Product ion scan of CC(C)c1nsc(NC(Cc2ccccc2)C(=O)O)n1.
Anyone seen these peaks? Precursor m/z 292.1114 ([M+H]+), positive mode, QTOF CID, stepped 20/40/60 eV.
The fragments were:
tall (> 30 %):
246.1074; 292.1122
medium (5–30 %):
91.0547; 102.0379; 103.0546; 117.0575; 118.0656; 128.0496; 135.0269; 144.0678; 150.0378; 177.0488
Ion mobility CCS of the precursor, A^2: 164.1
